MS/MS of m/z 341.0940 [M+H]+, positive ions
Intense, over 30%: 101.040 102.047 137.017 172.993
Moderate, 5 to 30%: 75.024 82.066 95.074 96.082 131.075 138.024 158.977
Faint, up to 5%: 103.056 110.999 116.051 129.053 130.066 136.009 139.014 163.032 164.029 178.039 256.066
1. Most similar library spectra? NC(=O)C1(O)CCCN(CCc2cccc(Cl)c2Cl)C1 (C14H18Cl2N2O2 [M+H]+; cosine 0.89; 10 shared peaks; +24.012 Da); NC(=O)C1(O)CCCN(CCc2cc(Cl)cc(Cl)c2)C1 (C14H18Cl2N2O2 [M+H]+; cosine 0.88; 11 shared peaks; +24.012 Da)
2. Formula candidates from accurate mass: C10H15ClF2N6O3 (+1.5 ppm), C15H18Cl2N4O (+2.8 ppm), C12H21ClF4O2S (-5.8 ppm), C15H23ClF2S2 (-9.0 ppm), C9H20F3N2O4PS (+9.9 ppm); 102 CHNOPSFCl formulas within 10 ppm
3. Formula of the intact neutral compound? C15H18Cl2N4O
4. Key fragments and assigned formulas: 172.993 C8H7Cl2+, 138.024 C8H7Cl+, 137.017 C8H6Cl+, 131.075 C9H9N+, 102.047 C8H6+, 101.040 C8H5+, 95.074 C6H9N+, 82.066 C5H8N+
5. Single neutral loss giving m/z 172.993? C7H12N4O
6. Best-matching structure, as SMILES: OC1(Cn2ccnn2)CCN(CCc2cc(Cl)cc(Cl)c2)C1
7. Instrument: Bruker timsTOF Pro 2
8. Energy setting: 60 eV
9. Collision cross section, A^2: 232.3
